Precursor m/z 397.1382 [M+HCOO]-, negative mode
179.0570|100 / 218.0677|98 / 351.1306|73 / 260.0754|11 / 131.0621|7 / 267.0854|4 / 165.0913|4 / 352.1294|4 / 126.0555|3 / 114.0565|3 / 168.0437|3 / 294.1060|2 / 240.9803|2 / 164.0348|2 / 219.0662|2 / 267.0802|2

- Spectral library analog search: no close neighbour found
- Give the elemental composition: C16H16N8O2
- Proposed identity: 7-[(1-benzyl-1H-1,2,3,4-tetrazol-5-yl)methyl]-1,3-dimethyl-2,3,6,7-tetrahydro-1H-purine-2,6-dione
- Which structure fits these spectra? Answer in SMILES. Cn1c(=O)c2c(ncn2Cc2nnnn2Cc2ccccc2)n(C)c1=O
- Instrument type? Bruker timsTOF Pro 2
- Collision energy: 20/40/60 eV combined
- Collision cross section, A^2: 185.6
